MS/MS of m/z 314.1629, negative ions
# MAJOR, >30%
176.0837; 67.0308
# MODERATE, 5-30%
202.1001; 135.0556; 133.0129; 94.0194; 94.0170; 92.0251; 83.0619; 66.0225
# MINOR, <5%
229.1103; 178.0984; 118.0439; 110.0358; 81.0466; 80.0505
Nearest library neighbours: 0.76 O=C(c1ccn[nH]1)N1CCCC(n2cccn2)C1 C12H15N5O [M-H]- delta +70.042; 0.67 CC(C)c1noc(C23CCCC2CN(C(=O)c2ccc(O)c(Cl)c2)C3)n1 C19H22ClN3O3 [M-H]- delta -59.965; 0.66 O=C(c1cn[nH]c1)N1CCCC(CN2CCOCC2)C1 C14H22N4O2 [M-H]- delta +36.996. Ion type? [M-H]-. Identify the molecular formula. C16H21N5O2. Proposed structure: CC(C)c1noc(C23CCCC2CN(C(=O)c2cnc[nH]2)C3)n1. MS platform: Bruker timsTOF Pro 2. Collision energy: 60 eV. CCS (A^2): 185.1.
